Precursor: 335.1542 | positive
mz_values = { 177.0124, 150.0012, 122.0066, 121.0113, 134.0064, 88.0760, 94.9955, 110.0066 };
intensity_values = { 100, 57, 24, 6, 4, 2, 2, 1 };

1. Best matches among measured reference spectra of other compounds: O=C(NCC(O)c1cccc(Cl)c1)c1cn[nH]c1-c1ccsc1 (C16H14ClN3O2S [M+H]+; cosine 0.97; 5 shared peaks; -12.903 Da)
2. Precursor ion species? [M+H]+
3. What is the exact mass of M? 334.1463
4. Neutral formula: C16H22N4O2S
5. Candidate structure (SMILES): CC(C)(CNC(=O)c1c[nH]nc1-c1ccsc1)N1CCOCC1
6. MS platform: Bruker timsTOF Pro 2
7. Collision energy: 60 eV
8. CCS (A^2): 178.7
